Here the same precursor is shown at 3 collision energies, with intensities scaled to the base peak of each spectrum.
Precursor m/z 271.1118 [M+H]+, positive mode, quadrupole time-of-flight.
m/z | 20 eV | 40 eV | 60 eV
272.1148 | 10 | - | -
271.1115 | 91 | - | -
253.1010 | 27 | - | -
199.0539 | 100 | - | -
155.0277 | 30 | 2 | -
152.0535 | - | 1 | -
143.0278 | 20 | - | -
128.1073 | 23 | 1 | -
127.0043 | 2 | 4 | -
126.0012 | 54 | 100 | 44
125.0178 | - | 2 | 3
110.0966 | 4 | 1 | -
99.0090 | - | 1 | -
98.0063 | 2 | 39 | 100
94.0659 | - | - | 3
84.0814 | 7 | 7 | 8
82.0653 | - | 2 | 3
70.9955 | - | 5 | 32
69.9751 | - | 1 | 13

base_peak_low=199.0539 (C8H11N2O2S+); base_peak_high=98.0063 (C4H4NS+)
1. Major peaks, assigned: 253.1010 C12H17N2O2S+, 199.0539 C8H11N2O2S+, 155.0277 C6H7N2OS+, 143.0278 C5H7N2OS+, 128.1073 C7H14NO+, 126.0012 C5H4NOS+, 98.0063 C4H4NS+
2. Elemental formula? C12H18N2O3S
3. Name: [6,6-dimethyl-4-(5-methyl-1,2-thiazole-3-carbonyl)morpholin-2-yl]methanol
4. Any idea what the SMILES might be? Cc1cc(C(=O)N2CC(CO)OC(C)(C)C2)ns1
